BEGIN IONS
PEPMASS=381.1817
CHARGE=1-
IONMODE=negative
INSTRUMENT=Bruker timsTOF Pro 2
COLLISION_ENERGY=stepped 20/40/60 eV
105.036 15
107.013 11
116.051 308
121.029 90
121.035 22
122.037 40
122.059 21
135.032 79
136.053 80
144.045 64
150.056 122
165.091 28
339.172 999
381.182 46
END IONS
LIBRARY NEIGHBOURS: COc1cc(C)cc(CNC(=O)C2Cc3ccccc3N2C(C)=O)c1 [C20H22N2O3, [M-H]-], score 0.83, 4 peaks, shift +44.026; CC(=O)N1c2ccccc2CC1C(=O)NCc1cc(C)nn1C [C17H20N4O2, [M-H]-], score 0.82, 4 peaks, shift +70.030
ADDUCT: [M-H]-
NEUTRAL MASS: 382.1893
CANDIDATE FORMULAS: C22H26N2O4 (-0.7 ppm), C19H27FN2O5 (-3.7 ppm), C20H23FN6O (-7.2 ppm), C17H32FO6P (-8.1 ppm); 71 CHNOPSFCl formulas within 10 ppm
FORMULA: C22H26N2O4
PRECURSOR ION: C22H25N2O4-
RDBE: 11
SMILES: COc1cc(CNC(=O)C2Cc3ccccc3N2C(C)=O)ccc1OC(C)C
